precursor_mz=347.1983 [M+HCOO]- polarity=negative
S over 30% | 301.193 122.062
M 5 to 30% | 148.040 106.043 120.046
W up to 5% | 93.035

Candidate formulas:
C15H27FN2O3 (-1.6 ppm), C18H26N2O2 (+2.2 ppm), C13H26F4N2O (+6.5 ppm); 11 CHNOPSFCl formulas within 10 ppm
What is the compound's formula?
C18H26N2O2
Identify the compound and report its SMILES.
CC1(C)C2CCC1(C)C(NC(=O)NCc1cccc(O)c1)C2
Instrument:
Bruker timsTOF Pro 2
Which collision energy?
40 eV
Collision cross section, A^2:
186.7
